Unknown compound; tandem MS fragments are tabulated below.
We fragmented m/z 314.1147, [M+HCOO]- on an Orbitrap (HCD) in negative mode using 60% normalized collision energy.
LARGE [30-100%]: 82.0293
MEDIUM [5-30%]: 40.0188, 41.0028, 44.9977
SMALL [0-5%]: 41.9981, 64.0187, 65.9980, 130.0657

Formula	C15H15N3O2
Smiles	Cc1ccc2[nH]c(C(=O)NCc3cc(C)on3)cc2c1
